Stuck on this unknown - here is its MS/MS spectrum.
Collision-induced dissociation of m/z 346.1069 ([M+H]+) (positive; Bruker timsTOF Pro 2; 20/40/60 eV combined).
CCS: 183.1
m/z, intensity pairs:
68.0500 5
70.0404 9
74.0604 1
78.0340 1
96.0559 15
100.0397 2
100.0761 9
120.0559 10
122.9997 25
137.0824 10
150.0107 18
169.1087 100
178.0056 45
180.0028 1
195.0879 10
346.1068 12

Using [M+H]+, the arithmetic 346.1069 - 1.0073 gives 345.0996 Da for M.
76 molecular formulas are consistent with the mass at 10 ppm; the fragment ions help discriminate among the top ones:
C11H13F2N7O4 -0.2 ppm, 100%
C13H19N3O6S +0.5 ppm, 100%
C16H16ClN5O2 +1.1 ppm, 100%
C15H16N5O3P +1.6 ppm, 100%
Fragment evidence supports C16H16ClN5O2 and C11H13F2N7O4 equally; accepted formula C16H16ClN5O2 at +1.1 ppm with RDBE 11.
Taking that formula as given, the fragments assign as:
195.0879 C8H11N4O2+, loss of C8H6ClN
178.0056 C9H5ClNO+, loss of C7H12N4O
169.1087 C7H13N4O+, loss of C9H4ClNO
150.0107 C8H5ClN+, loss of C8H12N4O2
96.0559 C4H6N3+, loss of C12H11ClN2O2
Taken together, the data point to c1n[nH]c(C2CC(OC)CN2C(=O)c2cc3ccc(Cl)cc3[nH]2)n1 (C16H16ClN5O2).
